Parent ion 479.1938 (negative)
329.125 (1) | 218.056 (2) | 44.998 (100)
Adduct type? [M+HCOO]-. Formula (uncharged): C24H26N4O4. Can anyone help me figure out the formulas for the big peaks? 44.998 CHO2-. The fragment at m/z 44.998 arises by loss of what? C24H26N4O4. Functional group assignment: ester; amide; methoxy; benzene ring; piperidine; pyrimidine. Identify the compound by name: METHYL 2-(4-CARBAMOYLPIPERIDIN-1-YL)-4-OXO-3-(2-PHENYLETHYL)-3,4-DIHYDROQUINAZOLINE-7-CARBOXYLATE. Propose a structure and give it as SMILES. COC(=O)c1ccc2c(=O)n(CCc3ccccc3)c(N3CCC(C(N)=O)CC3)nc2c1. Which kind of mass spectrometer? Orbitrap ID-X. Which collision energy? stepped or merged NCE 15/20/60.
